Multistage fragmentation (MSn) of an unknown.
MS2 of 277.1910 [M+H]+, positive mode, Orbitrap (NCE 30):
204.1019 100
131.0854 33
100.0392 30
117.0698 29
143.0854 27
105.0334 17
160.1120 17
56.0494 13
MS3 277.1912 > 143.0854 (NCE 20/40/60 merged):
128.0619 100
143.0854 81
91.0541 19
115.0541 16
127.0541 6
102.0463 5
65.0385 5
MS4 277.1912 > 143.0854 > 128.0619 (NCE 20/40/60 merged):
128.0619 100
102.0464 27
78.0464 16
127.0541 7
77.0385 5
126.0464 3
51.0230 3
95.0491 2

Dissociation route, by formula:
C16H25N2O2+ -(C5H14N2O2)-> C11H11+ -(CH3)-> C10H8+
{"formula": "C16H24N2O2", "smiles": "CC(C)(C)OC(=O)N1CCC(N)(c2ccccc2)CC1"}
